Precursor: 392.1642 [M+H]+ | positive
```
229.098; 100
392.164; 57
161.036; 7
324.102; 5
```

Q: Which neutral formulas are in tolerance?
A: C19H25N3O4S (+0.9 ppm), C13H31Cl2N5O2S (-1.6 ppm), C22H21N3O4 (+9.5 ppm), C14H22F5N3O4 (+9.9 ppm); 105 CHNOPSFCl formulas within 10 ppm
Q: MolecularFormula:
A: C19H25N3O4S
Q: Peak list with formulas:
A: 324.102 C14H18N3O4S+, 229.098 C13H13N2O2+, 161.036 C8H5N2O2+
Q: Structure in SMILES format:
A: CC1CN(C(=O)c2ccc3c(c2)[nH]c(=O)n3C2CCCC2)CCS(=O)(=O)C1
Q: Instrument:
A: Bruker timsTOF Pro 2
Q: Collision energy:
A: 20 eV
Q: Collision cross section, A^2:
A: 199.6
